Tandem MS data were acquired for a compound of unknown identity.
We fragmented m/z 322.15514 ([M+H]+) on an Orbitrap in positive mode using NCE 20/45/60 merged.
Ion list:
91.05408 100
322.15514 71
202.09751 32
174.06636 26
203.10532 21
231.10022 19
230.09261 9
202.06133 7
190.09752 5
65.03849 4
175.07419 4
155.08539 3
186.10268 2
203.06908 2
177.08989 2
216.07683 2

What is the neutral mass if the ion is [M+H]+? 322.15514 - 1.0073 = 321.1479 Da.
How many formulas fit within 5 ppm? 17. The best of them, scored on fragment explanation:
C10H21FN7O2P +0.1 ppm, 87%
C19H19N3O2 +0.4 ppm, 100%
C11H21ClFN7O -0.5 ppm, 72%
C9H17F2N9O2 +1.7 ppm, 89%
C16H20FN3O3 -3.1 ppm, 100%
Coverage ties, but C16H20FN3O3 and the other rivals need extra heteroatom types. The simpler C19H19N3O2 is right (+0.4 ppm; RDBE 12).
MS2 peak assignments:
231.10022 C12H13N3O2+, loss of C7H7
203.10532 C11H13N3O+, loss of C8H7O
202.09751 C11H12N3O+, loss of C8H8O
174.06636 C9H8N3O+, loss of C10H12O
91.05408 C7H7+, loss of C12H13N3O2; benzyl/tropylium
The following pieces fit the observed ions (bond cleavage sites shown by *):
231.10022 *Oc1ccc(Nc2nccn(CC)c2=O)cc1
202.09751 *Cn1ccnc(Nc2ccc(*)cc2)c1=O
91.05408 *Cc1ccccc1
The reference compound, CCn1ccnc(Nc2ccc(OCc3ccccc3)cc2)c1=O, has the formula C19H19N3O2.
